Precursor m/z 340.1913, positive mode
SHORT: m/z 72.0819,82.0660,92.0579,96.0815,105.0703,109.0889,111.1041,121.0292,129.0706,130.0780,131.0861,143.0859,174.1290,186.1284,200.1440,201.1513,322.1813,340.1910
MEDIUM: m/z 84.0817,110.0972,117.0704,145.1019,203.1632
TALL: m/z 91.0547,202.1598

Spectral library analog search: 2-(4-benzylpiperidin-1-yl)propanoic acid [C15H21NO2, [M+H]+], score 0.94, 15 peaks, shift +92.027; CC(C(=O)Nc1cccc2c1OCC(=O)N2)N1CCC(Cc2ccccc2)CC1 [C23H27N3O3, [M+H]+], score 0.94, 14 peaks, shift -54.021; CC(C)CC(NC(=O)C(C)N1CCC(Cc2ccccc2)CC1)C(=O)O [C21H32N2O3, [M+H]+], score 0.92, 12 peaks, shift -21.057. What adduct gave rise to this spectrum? [M+H]+. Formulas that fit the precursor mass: C21H25NO3 (+1.7 ppm), C11H23F2N7O3 (+2.9 ppm), C16H26ClN5O (+4.2 ppm), C16H34ClNS2 (+5.6 ppm), C16H23F2N5O (-9.0 ppm); 31 CHNOPSFCl formulas within 10 ppm. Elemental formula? C21H25NO3. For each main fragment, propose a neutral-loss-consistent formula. 202.1598 C14H20N+, 117.0704 C9H9+, 110.0972 C7H12N+, 91.0547 C7H7+, 84.0817 C5H10N+. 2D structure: O=C(O)c1ccccc1OCCN1CCC(Cc2ccccc2)CC1. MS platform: Bruker timsTOF Pro 2. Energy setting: 40 eV. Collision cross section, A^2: 179.2.
